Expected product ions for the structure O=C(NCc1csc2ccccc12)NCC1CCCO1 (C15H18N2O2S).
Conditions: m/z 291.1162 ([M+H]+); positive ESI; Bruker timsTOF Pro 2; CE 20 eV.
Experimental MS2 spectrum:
>30%: 102.092 [C5H12NO+]
5-30%: 291.116 [C15H19N2O2S+] / 147.027 [C9H7S+] / 85.065 [C5H9O+]
<5%: 157.097 [C7H13N2O2+]
Ion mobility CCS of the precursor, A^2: 164.5
